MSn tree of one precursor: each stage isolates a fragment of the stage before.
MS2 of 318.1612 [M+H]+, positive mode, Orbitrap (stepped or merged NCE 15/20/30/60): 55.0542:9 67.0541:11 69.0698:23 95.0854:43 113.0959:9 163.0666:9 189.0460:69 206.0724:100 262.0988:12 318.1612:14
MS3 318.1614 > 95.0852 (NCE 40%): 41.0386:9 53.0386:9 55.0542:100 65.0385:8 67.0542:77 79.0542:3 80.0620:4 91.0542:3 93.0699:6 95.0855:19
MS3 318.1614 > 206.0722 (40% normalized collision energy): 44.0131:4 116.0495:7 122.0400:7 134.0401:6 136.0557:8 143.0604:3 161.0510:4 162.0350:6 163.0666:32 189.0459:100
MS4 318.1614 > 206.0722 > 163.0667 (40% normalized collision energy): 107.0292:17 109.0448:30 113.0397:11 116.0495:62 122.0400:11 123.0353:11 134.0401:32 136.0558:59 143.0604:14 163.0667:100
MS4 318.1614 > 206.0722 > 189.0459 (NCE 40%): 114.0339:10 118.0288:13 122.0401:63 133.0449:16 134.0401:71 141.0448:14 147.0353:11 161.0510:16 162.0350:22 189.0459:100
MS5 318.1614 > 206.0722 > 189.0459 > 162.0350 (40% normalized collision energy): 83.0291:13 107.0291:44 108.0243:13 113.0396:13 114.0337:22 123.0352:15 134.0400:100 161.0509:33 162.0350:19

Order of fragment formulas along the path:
C17H21FN3O2+ -(C10H10FN3O2)-> C7H11+
C17H21FN3O2+ -(C7H12O)-> C10H9FN3O+ -(CHNO)-> C9H8FN2+
C17H21FN3O2+ -(C7H12O)-> C10H9FN3O+ -(H3N)-> C10H6FN2O+ -(CHN)-> C9H5FNO+
formula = C17H20FN3O2
smiles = CC1(C)CC(NC(=O)c2cnn(-c3ccccc3F)c2)CCO1
